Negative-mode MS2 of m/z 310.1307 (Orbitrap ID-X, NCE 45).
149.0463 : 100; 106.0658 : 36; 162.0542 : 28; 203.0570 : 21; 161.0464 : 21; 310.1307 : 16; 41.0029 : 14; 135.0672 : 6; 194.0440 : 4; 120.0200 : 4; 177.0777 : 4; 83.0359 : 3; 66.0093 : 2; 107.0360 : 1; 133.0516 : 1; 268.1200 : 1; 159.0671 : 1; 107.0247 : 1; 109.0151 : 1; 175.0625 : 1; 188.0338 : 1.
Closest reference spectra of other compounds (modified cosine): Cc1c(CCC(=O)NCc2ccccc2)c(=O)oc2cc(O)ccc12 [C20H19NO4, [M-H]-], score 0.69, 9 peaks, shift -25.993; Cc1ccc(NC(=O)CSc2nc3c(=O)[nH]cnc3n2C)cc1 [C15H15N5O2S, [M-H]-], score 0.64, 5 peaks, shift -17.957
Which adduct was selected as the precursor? [M-H]-
Formula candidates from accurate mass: C16H17N5O2 (-0.8 ppm), C11H18ClN9 (+2.0 ppm), C11H17F4N5O (+3.4 ppm), C15H21NO6 (+3.5 ppm), C13H18FN5O3 (-4.5 ppm); 14 CHNOPSFCl formulas within 5 ppm
Which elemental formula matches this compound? C16H17N5O2
Label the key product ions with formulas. 203.0570 C9H7N4O2-; 162.0542 C7H6N4O-; 161.0464 C7H5N4O-; 149.0463 C6H5N4O-; 106.0658 C7H8N-
Q: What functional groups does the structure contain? amide; benzene ring; pyrimidine
Structural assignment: Cc1ccc(NC(=O)CCc2c(C)nc3nc[nH]n3c2=O)cc1
